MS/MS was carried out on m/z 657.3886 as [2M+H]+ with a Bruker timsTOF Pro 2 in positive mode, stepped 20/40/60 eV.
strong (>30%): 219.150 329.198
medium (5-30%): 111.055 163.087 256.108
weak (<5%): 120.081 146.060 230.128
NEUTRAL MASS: 328.1899
FORMULA: C18H24N4O2
FRAGMENTS: 329.198 C18H25N4O2+; 256.108 C14H14N3O2+; 219.150 C13H19N2O+; 163.087 C9H11N2O+; 111.055 C5H7N2O+
SMILES: CCC(C)NC(=O)c1ccc(NCc2nnc(C3CC3)o2)c(C)c1
